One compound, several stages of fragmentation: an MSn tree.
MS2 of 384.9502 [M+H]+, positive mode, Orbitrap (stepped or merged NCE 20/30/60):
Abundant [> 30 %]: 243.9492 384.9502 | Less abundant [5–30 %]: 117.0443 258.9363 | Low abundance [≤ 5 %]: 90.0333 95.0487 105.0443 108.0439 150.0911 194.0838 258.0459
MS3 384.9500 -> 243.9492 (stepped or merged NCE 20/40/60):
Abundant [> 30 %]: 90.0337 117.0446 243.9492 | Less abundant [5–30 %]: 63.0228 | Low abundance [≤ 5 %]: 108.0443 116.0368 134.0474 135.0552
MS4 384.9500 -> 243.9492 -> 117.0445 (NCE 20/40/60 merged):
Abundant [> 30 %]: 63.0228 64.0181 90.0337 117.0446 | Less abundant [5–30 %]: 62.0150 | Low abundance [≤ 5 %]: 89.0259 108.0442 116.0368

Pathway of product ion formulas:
C13H10IN2O2S+ -(C6H5O2S)-> C7H5IN2+ -(I)-> C7H5N2+
Elemental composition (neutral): C13H9IN2O2S. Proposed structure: O=S(=O)(c1ccccc1)n1c(I)cc2cccnc21.
